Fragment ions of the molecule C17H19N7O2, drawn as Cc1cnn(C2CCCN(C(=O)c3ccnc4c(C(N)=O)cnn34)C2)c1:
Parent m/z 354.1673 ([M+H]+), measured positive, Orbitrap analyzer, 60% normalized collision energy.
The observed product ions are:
	Mz:67.0541; intensity:43
	Mz:82.0650; intensity:23
	Mz:83.0602; intensity:47
	Mz:95.0602; intensity:20
	Mz:110.0599; intensity:50
	Mz:144.0191; intensity:38
	Mz:146.0348; intensity:100
	Mz:162.0297; intensity:60
	Mz:164.0454; intensity:33
	Mz:192.1130; intensity:73
	Mz:201.0406; intensity:18
	Mz:273.0983; intensity:21
